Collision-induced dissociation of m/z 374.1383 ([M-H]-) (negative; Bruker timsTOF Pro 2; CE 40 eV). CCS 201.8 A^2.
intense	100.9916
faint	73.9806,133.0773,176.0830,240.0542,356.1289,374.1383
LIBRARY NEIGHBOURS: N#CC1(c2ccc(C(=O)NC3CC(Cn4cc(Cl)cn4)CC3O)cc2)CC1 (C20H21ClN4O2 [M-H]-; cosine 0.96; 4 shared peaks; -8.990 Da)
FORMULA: C18H22ClN5O2
PRECURSOR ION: C18H21ClN5O2-
FRAGMENTS: 176.0830 C9H10N3O-; 100.9916 C3H2ClN2-
SMILES: O=C(NC1CC(Cn2cc(Cl)cn2)CC1O)c1cnc2c(n1)CCCC2
